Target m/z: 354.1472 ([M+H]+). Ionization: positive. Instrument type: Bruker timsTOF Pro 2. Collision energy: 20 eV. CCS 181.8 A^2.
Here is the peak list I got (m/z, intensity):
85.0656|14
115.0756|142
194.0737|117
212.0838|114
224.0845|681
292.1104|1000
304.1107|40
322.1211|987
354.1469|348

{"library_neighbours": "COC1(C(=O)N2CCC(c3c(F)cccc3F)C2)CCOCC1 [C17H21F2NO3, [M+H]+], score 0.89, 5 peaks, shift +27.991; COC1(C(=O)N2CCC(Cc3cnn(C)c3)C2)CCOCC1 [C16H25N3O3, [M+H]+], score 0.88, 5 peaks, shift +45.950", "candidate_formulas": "C18H24ClNO4 (+1.5 ppm), C16H20FN3O5 (+3.5 ppm), C15H21FN5O2P (-5.0 ppm), C13H21F6NO3 (-7.5 ppm); 63 CHNOPSFCl formulas within 10 ppm", "formula": "C18H24ClNO4", "fragments": "322.1211 C17H21ClNO3+; 292.1104 C16H19ClNO2+; 224.0845 C12H15ClNO+", "smiles": "COC1(C(=O)N2CCC(O)(Cc3cccc(Cl)c3)C2)CCOCC1"}
